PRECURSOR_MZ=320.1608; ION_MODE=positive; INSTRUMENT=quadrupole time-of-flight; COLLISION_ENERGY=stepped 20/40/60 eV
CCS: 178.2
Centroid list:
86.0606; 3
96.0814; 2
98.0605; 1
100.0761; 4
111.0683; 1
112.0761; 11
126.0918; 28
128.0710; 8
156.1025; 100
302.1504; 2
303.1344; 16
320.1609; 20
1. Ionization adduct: [M+H]+
2. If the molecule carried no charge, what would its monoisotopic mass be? 319.1532
3. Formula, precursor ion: C16H22N3O4+
4. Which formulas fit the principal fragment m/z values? 303.1344 C16H19N2O4+, 156.1025 C8H14NO2+, 128.0710 C6H10NO2+, 126.0918 C7H12NO+, 112.0761 C6H10NO+, 100.0761 C5H10NO+
5. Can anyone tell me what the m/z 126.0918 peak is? C7H12NO+
6. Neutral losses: H3N (ammonia) to 303.1344
7. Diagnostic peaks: 100.0761 = methylene-morpholinium
8. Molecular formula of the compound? C16H21N3O4
9. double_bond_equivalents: 8
10. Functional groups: amide, tertiary amine, benzene ring, morpholine
11. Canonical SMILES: NC(=O)c1ccccc1NC(=O)CN1CCOC2COCCC21
